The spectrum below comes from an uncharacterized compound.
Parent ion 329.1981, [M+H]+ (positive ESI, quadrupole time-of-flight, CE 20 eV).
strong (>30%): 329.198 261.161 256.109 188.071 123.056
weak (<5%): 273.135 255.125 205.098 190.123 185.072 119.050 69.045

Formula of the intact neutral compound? C18H24N4O2. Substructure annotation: amide; benzene ring; pyrazole. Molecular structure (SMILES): CCC(C)NC(=O)c1cccc(CNC(=O)CCn2cccn2)c1.
